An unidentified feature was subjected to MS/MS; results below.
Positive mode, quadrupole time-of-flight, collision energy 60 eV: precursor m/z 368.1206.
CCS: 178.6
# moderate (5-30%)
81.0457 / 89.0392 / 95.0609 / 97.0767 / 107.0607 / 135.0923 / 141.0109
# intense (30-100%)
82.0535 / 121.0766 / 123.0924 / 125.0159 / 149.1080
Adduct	[M+H]+
Formula	C17H22ClN3O2S
Smiles	CCn1ccnc1C1CCCCN1S(=O)(=O)c1ccc(C)cc1Cl
